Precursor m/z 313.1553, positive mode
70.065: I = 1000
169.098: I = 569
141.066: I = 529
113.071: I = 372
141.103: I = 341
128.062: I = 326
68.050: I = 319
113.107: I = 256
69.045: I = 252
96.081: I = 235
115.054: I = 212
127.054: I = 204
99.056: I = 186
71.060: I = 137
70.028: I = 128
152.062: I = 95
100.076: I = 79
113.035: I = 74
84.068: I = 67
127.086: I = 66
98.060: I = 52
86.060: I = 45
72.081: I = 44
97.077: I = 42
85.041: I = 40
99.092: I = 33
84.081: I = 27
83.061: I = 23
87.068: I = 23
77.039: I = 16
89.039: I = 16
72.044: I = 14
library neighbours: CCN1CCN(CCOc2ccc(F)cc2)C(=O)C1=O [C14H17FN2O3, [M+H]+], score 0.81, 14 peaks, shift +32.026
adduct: [M+H]+
candidate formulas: C11H20N8OS (-0.2 ppm), C11H26ClN4O2P (-0.5 ppm), C18H20N2O3 (+2.0 ppm), C13H21ClN6O (+4.8 ppm), C11H25N2O6P (+9.6 ppm); 37 CHNOPSFCl formulas within 10 ppm
formula: C18H20N2O3
smiles: N1(CCOc2ccc3ccccc3c2)CCN(CC)C(=O)C1=O
instrument: Bruker timsTOF Pro 2
collision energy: 60 eV
ccs: 166.1
